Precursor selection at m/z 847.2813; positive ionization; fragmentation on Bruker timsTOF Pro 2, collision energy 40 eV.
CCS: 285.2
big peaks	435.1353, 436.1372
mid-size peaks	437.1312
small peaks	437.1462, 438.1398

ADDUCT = [2M+Na]+
FORMULA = C22H24N2O4S
